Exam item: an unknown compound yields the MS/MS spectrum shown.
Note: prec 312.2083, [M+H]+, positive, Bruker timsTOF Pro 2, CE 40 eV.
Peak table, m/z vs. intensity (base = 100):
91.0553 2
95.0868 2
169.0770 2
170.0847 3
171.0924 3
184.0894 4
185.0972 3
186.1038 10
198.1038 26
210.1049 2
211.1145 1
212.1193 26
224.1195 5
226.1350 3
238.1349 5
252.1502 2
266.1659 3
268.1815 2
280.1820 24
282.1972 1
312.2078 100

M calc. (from [M+H]+): 312.2083 - 1.0073 = 311.2010 Da
At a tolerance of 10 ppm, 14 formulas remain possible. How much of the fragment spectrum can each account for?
C19H25N3O +4.1 ppm, 96%
C9H23F2N9O +5.3 ppm, 67%
C11H29N5O3S +6.1 ppm, 77%
We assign C19H25N3O, which fits the MS/MS peaks best (+4.1 ppm; RDBE = 9).
Major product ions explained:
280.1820 C18H22N3+, loss of methanol (CH4O)
238.1349 C15H16N3+, loss of C4H10O
226.1350 C14H16N3+, loss of C5H10O
224.1195 C14H14N3+, loss of C5H12O
212.1193 C13H14N3+, loss of C6H12O
198.1038 C12H12N3+, loss of C7H14O
186.1038 C11H12N3+, loss of C8H14O
184.0894 C11H10N3+, loss of C8H16O
The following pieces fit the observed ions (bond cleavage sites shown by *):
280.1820 *CC1CCCCN(c2ccnc(Cc3ccccc3)n2)C1
184.0894 *N(*)c1ccnc(Cc2ccccc2)n1
Confirmed: COCC1CCCCN(c2ccnc(Cc3ccccc3)n2)C1 (C19H25N3O).
